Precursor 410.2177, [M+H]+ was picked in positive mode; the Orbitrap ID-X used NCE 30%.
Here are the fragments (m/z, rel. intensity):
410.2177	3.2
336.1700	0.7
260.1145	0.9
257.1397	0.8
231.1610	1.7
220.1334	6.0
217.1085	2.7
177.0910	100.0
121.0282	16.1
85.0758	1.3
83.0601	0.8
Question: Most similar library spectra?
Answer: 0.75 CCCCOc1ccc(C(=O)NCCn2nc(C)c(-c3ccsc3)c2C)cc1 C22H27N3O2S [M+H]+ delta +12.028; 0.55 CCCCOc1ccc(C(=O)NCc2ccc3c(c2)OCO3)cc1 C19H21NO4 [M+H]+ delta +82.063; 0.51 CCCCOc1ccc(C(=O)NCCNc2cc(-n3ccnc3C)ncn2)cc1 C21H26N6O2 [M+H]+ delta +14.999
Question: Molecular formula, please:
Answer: C22H27N5O3
Question: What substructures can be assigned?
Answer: amide, benzene ring, pyrazole
Question: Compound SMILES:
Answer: CCCCOc1ccc(C(=O)NCCn2nc(-n3nc(C)cc3C)ccc2=O)cc1
